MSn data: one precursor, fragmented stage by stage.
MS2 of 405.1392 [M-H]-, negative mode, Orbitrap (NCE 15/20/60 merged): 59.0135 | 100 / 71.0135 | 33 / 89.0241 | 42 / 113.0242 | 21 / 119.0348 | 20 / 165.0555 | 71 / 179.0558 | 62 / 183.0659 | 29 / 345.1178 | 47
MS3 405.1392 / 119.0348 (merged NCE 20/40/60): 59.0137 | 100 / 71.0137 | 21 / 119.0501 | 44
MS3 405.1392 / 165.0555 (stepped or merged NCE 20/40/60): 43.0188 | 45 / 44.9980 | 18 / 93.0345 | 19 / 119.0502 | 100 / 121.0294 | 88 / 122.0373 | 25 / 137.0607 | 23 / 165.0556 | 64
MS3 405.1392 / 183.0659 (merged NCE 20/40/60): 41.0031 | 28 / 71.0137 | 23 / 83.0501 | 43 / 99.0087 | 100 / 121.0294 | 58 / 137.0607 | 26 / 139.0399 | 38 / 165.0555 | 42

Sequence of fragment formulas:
C17H25O11-, minus C13H18O7 gives C4H7O4-
C17H25O11-, minus C8H16O8 gives C9H9O3-
C17H25O11-, minus C8H14O7 gives C9H11O4-
Formula: C17H26O11
Smiles: CC(=O)OC1(C)CC(O)C2(O)C=COC(OC3OC(CO)C(O)C(O)C3O)C12
Name: 8-O-Acetylharpagide
Reported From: Ajuga decumbens, Ajuga reptans, Scrophularia scorodonia, Ajuga taiwanensis and others
